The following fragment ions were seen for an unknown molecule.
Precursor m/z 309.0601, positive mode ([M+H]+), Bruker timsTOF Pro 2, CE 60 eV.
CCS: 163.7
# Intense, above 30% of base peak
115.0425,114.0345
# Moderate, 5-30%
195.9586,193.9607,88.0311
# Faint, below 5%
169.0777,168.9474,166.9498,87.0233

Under [M+H]+, neutral M equals 309.0601 - 1.0073 = 308.0528 Da.
Elemental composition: C14H17BrN2O, +1.3 ppm, RDBE 7.
Can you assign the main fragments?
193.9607 C8H5BrN+, loss of C6H13NO
166.9498 C7H4Br+, loss of C7H14N2O
115.0425 C8H5N+, loss of C6H13BrNO
114.0345 C8H4N+, loss of C6H14BrNO
Conclusion: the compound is CN(Cc1ccc(C#N)cc1Br)CC(O)C1CC1, formula C14H17BrN2O.
